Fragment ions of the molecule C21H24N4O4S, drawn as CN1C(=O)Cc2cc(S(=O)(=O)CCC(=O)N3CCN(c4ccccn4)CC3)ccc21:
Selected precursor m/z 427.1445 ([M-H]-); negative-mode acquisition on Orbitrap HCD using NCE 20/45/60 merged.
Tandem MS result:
ProductMz	Rel. Int. (%)
131.037	22
132.045	24
145.053	33
146.061	100
162.056	20
209.015	16
210.023	55
427.145	76
